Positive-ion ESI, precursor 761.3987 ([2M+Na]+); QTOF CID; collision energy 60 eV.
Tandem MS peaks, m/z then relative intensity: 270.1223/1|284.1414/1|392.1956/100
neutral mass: 369.2052
formula: C21H27N3O3
fragments: 392.1956 C21H27N3NaO3+
smiles: Cc1ccc(OC2CCN(C(=O)c3n[nH]c4c3CC(C)OC4C)CC2)cc1
